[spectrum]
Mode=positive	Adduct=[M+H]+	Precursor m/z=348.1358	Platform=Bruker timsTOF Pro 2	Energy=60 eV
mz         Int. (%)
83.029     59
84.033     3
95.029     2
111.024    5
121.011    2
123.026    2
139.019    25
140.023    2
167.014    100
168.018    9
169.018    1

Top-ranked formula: C17H18FN3O4. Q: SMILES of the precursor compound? CC(C)C(NC(=O)c1ccc(C(=O)O)cc1F)c1nc(C2CC2)no1.
